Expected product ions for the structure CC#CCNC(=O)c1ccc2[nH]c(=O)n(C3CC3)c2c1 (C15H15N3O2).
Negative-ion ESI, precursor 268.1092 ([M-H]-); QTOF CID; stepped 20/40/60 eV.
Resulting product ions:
strong (>30%): 144.033 268.109
medium (5-30%): 116.038 117.046 131.025 132.033 170.036 172.064 173.071 227.070 240.078
weak (<5%): 89.027 115.030 142.041 196.051 198.066
CCS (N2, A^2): 174.1
